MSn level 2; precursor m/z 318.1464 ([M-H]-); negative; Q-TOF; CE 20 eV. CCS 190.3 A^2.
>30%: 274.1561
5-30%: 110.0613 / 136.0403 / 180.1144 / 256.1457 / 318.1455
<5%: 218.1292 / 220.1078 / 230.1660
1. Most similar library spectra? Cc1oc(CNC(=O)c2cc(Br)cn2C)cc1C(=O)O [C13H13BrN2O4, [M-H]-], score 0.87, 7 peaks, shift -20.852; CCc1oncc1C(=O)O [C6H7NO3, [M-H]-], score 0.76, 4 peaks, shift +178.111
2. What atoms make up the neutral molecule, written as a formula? C16H21N3O4
3. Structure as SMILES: CCCn1nc(C)c(C(=O)NCc2cc(C(=O)O)c(C)o2)c1C
